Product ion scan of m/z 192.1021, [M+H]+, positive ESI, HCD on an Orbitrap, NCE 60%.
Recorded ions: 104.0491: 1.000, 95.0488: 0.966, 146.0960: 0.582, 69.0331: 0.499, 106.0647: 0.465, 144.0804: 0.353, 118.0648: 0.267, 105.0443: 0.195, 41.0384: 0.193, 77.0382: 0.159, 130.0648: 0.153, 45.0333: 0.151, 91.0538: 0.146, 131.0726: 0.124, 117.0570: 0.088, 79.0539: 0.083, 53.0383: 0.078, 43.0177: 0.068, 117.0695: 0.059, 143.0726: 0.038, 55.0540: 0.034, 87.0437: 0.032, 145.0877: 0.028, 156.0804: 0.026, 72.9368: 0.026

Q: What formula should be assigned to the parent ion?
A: C11H14NO2+
Q: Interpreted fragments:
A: 146.0960 C10H12N+, 104.0491 C7H6N+, 69.0331 C4H5O+
Q: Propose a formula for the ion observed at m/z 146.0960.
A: C10H12N+
Q: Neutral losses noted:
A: CH2O2 (formic acid (or H2O + CO)) to 146.0960; C4H8O2 (C4H8O2) to 104.0491
Q: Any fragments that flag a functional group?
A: 77.0382 = phenyl
Q: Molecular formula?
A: C11H13NO2
Q: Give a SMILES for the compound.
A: O=C(O)C1CCN(c2ccccc2)C1
Q: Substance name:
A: 1-Phenylpyrrolidine-3-carboxylic acid
